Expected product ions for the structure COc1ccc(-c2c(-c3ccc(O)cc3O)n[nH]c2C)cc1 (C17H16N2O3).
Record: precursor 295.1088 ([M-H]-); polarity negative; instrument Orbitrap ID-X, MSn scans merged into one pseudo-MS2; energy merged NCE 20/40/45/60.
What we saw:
Mass	Relative	assignment
209.0602	0.03
237.0552	0.05
237.0662	0.04	C14H9N2O2-
251.0704	0.04
251.0737	0.03
251.0817	0.03	C15H11N2O2-
252.0894	0.13	C15H12N2O2-
279.0764	0.28	C16H11N2O3-
280.0842	0.76	C16H12N2O3-
295.1075	1.00	C17H15N2O3-
